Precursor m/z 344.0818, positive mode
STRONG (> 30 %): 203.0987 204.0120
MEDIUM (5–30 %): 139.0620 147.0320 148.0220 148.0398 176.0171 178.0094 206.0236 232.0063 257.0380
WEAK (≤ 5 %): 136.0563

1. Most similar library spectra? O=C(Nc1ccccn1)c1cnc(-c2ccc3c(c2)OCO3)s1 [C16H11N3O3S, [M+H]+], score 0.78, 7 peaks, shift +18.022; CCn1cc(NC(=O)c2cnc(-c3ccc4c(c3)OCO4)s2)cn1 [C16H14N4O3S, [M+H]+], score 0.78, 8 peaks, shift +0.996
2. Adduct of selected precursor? [M+H]+
3. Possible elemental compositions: C15H13N5O3S (+1.8 ppm), C8H15F5N3O4P (+7.3 ppm), C10H11F2N9OS (-8.8 ppm); 94 CHNOPSFCl formulas within 10 ppm
4. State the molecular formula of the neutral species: C15H13N5O3S
5. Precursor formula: C15H14N5O3S+
6. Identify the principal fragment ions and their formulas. 232.0063 C11H6NO3S+, 204.0120 C10H6NO2S+, 176.0171 C9H6NOS+, 148.0220 C8H6NS+, 139.0620 C5H7N4O+
7. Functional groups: amide, benzene ring, thiazole
8. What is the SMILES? Cc1c(NC(=O)c2cnc(-c3ccc4c(c3)OCO4)s2)nnn1C
9. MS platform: Bruker timsTOF Pro 2
10. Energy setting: 40 eV
11. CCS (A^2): 181.6
